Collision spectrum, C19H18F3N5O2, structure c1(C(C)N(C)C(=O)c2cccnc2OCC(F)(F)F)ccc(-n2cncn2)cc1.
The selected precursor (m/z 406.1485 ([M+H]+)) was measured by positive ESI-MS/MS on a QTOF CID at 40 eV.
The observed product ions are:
406.150 76 C19H19F3N5O2+
235.070 21 C9H10F3N2O2+
204.027 37 C8H5F3NO2+
187.099 12
173.095 67
172.088 100
145.077 66
131.061 13
128.050 7
Ion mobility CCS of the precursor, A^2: 194.5
